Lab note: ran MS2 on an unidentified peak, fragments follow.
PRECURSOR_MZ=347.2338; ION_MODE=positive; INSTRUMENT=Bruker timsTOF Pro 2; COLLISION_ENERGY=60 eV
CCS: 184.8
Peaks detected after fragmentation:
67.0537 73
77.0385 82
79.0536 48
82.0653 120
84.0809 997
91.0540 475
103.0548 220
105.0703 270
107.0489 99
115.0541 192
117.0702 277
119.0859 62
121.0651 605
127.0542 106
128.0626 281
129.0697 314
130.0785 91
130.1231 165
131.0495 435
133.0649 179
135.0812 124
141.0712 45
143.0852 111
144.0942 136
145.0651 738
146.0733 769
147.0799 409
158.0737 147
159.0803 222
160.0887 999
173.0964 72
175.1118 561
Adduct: [M+H]+
Formula: C20H30N2O3
Rdbe: 7
Smiles: C1Cc2cc(OC)ccc2C(CNC(=O)N2CCC(COCC)C2)C1
Name: 3-(ethoxymethyl)-N-[(6-methoxy-1,2,3,4-tetrahydronaphthalen-1-yl)methyl]pyrrolidine-1-carboxamide
